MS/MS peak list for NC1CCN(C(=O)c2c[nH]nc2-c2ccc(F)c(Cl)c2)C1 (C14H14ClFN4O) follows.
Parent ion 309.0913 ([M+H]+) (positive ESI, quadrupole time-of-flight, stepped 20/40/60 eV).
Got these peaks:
70.0656:15 87.0922:56 140.9905:8 167.0062:7 168.0015:22 195.9964:26 223.0072:100 309.0916:21
